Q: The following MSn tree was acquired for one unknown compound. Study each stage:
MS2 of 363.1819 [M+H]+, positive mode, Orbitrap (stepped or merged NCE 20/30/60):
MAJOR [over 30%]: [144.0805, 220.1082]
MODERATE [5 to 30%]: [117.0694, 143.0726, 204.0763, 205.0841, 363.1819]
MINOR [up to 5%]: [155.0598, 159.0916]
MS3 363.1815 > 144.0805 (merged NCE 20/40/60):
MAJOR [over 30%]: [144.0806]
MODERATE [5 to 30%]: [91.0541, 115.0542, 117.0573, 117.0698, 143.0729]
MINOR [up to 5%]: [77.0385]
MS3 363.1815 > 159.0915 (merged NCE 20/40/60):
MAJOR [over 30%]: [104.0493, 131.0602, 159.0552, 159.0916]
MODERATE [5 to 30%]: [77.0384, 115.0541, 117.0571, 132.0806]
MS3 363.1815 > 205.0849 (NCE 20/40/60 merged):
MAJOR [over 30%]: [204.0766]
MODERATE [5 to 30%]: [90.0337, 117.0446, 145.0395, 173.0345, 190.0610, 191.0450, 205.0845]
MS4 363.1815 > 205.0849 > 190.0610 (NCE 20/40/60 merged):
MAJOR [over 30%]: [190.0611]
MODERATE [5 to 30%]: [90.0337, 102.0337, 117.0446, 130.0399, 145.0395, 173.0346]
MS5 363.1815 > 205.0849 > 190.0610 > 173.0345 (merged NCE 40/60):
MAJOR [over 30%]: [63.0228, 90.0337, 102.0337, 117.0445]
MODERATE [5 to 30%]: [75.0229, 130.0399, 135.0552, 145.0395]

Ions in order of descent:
C21H23N4O2+ -(C11H13N3O2)-> C10H10N+
C21H23N4O2+ -(C11H12N2O2)-> C10H11N2+
C21H23N4O2+ -(C11H12N)-> C10H11N3O2+ -(CH3)-> C9H8N3O2+ -(H3N)-> C9H5N2O2+
Question: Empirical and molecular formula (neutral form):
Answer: C21H22N4O2
Question: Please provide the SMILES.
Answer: Cc1noc2nc(C(C)C)cc(C(=O)NCCc3c[nH]c4ccccc34)c12
